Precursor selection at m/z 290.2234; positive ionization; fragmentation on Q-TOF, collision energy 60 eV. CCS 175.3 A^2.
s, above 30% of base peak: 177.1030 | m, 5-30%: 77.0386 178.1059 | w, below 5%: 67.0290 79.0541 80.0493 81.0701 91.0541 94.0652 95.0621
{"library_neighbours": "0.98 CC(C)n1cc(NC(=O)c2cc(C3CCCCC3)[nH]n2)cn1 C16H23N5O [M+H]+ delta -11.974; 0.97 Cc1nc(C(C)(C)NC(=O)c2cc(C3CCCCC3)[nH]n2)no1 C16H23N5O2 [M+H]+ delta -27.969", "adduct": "[M+H]+", "neutral_mass": "289.2154", "candidate_formulas": "C14H28FN3O2 (-1.5 ppm), C17H27N3O (+2.5 ppm), C15H32NO2P (-3.3 ppm), C16H32ClNO (-3.9 ppm), C14H31N3OS (-9.2 ppm); 6 CHNOPSFCl formulas within 10 ppm", "formula": "C17H27N3O", "groups": "amide; piperidine; pyrazole", "smiles": "C1CCC(c2cc(C(=O)N3CCC(C)CC3C)[nH]n2)CC1"}
